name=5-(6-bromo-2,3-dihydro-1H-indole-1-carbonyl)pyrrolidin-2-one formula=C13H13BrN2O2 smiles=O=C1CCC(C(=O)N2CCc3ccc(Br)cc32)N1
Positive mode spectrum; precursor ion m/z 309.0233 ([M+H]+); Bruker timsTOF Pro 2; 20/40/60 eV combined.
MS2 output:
84.045: 1.00
117.058: 0.02
118.065: 0.10
119.073: 0.19
197.991: 0.50
309.024: 0.08
CCS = 166.3
